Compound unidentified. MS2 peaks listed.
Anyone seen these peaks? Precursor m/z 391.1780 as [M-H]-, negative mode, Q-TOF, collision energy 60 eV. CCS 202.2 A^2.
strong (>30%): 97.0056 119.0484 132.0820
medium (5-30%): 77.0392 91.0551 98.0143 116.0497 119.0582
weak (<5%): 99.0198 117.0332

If [M-H]- is correct, the neutral compound is 391.1780 + 1.0073 = 392.1853 Da.
Even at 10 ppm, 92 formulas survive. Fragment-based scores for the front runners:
C22H24N4O3 +1.1 ppm, 100%
C19H25FN4O4 -1.8 ppm, 100%
C12H22F2N10O3 +2.1 ppm, 100%
Fragment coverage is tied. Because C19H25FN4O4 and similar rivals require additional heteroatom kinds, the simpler C22H24N4O3 is chosen (+1.1 ppm; RDBE 13).
Explained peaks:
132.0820 C9H10N-, loss of C13H13N3O3
119.0484 C8H7O-, loss of C14H16N4O2
116.0497 C8H6N-, loss of C14H17N3O3
98.0143 C8H2-, loss of C14H21N4O3
91.0551 C7H7-, loss of C15H16N4O3
77.0392 C6H5-, loss of C16H18N4O3
Substructures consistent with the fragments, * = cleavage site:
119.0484 *CC(O*)c1ccccc1
91.0551 *Cc1ccccc1
Confirmed: CC1CN(C(=O)NCc2nc(Cc3ccccc3)no2)CC(c2ccccc2)O1 (C22H24N4O3).
